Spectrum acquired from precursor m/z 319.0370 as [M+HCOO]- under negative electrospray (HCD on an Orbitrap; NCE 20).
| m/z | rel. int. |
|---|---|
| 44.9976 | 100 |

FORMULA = C11H9F3N2OS
SMILES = OC1CN(c2nc3c(C(F)(F)F)cccc3s2)C1
